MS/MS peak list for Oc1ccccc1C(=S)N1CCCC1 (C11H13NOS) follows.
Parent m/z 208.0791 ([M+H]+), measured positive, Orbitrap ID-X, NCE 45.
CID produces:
208.0795 9 = C11H14NOS+, 137.0054 100 = C7H5OS+, 114.0370 46 = C5H8NS+, 109.0105 8 = C6H5S+, 72.0805 21 = C4H10N+, 71.9900 30 = C2H2NS+, 55.0541 21 = C4H7+
